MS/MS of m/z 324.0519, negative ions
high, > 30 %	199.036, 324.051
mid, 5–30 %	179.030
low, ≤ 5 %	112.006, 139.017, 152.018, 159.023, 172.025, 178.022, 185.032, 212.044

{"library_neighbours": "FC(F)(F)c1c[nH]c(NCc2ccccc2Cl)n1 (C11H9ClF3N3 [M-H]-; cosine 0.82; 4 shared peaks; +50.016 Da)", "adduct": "[M-H]-", "formula": "C15H11ClF3N3", "fragments": "178.022 C8H2F2N3-", "class": "Organoheterocyclic compounds > Benzimidazoles", "smiles": "Nc1nc2cc(C(F)(F)F)ccc2n1Cc1ccc(Cl)cc1", "instrument": "Orbitrap ID-X", "collision_energy": "merged NCE 20/45/60"}
